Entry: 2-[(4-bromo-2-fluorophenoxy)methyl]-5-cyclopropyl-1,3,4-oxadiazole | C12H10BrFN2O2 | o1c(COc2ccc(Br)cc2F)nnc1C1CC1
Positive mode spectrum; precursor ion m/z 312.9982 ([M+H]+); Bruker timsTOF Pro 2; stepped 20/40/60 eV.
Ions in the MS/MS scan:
# mz,norm. int.,annotation
67.054,22,
69.034,121,
80.050,43,
81.045,144,C4H5N2+
82.052,86,C4H6N2+
95.061,96,C5H7N2+
109.040,21,C5H5N2O+
123.056,150,C6H7N2O+
124.064,999,C6H8N2O+
312.999,122,C12H11BrFN2O2+
CCS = 162.1
